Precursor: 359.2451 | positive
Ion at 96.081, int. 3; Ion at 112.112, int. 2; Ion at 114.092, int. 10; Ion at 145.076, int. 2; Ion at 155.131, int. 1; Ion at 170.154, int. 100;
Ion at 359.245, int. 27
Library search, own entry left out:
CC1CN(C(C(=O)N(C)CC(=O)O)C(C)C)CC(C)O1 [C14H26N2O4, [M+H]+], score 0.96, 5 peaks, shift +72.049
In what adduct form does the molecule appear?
[M+H]+
Predicted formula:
C20H30N4O2
Q: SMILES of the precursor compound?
O=C(NCc1cn2cccc(C)c2n1)C(C(C)C)N1CC(C)OC(C)C1
Which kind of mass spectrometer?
Bruker timsTOF Pro 2
Energy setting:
20/40/60 eV combined
CCS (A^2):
192.3
